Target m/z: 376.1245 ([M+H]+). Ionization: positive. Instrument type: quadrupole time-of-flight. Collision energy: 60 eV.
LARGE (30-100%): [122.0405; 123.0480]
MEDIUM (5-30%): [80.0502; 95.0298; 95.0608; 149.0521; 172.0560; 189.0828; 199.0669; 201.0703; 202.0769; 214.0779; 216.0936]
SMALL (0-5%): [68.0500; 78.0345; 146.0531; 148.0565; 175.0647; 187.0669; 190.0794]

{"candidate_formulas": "C17H18FN5O2S (+1.9 ppm), C14H22ClF4N3S (+3.5 ppm), C14H28ClFNO3PS (-7.4 ppm), C14H19ClF5N3O (+9.4 ppm); 105 CHNOPSFCl formulas within 10 ppm", "formula": "C17H18FN5O2S", "fragments": "216.0936 C12H11FN3+; 214.0779 C12H9FN3+; 199.0669 C12H8FN2+; 189.0828 C11H10FN2+; 187.0669 C11H8FN2+; 172.0560 C11H7FN+; 95.0608 C5H7N2+; 95.0298 C6H4F+", "groups": "sulfonamide, benzene ring, pyrazole, aryl fluoride", "smiles": "Cc1c(S(=O)(=O)Nc2c(-c3cccc(F)c3)n[nH]c2C2CC2)cnn1C"}
